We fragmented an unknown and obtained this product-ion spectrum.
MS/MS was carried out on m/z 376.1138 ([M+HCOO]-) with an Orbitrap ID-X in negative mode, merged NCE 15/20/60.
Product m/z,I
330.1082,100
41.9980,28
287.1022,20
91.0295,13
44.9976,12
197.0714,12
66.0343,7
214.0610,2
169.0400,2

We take [M+HCOO]-, so the intact neutral weighs 376.1138 - 44.9982 = 331.1156 Da.
Of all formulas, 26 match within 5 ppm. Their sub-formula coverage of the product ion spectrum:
C17H18FN3OS +0.4 ppm, 100%
C10H18N7O4P -0.6 ppm, 98%
C16H17N3O5 -3.7 ppm, 100%
Fragment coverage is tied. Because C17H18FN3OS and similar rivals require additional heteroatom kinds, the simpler C16H17N3O5 is chosen (-3.7 ppm; RDBE 10).
Major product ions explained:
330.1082 C16H16N3O5-, loss of formic acid from the adduct (CH2O2)
287.1022 C15H15N2O4-, loss of C2H3NO3
91.0295 C5H3N2-, loss of C12H15NO7
41.9980 CNO-, loss of C16H18N2O6; cyanate
Annotated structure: N4-Benzoyl-2'-deoxycytidine (C16H17N3O5), c1(NC(=O)c2ccccc2)ccn(C2CC(O)C(CO)O2)c(=O)n1
Molecule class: Pyrimidine nucleosides / Pyrimidine 2-deoxyribonucleosides
